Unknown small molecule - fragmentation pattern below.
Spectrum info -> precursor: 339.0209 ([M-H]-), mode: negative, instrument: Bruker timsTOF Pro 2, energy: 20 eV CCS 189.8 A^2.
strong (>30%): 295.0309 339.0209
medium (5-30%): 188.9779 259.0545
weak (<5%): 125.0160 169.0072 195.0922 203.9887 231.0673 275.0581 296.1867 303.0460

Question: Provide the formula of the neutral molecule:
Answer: C14H13ClN2O4S
Question: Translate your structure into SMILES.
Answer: Clc1ccnc(CNS(=O)(=O)c2ccc(C(=O)O)cc2C)c1
